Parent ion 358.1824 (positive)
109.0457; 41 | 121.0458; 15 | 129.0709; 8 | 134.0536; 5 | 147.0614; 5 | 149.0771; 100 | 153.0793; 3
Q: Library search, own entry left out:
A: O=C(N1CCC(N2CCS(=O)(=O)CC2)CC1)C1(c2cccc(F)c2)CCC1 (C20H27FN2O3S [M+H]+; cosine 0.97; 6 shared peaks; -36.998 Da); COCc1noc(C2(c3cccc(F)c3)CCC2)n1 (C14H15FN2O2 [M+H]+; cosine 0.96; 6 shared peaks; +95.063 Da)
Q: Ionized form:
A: [M+H]+
Q: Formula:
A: C21H24FNO3
Q: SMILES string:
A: O(CC)c1ccc(OCC)cc1NC(=O)C1(c2cccc(F)c2)CCC1
Q: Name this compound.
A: N-(2,5-diethoxyphenyl)-1-(3-fluorophenyl)cyclobutane-1-carboxamide
Q: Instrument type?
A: Bruker timsTOF Pro 2
Q: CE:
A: 40 eV
Q: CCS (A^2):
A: 186.1
